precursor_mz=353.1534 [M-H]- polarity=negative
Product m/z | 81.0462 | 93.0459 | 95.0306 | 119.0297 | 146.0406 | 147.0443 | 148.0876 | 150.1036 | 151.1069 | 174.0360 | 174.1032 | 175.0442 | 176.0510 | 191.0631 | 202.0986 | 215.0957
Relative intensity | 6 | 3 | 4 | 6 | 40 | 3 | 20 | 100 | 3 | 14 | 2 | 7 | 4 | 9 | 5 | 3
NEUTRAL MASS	354.1604
FORMULA	C18H19FN6O
RDBE	12
GROUPS	amide, benzene ring, piperidine, pyrazole, aryl fluoride
SMILES	c1ccc(Cn2cc(C(=O)N3CCCC(c4ccn[nH]4)C3)nn2)cc1F
INSTRUMENT	Bruker timsTOF Pro 2
COLLISION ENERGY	40 eV
CCS	181.2
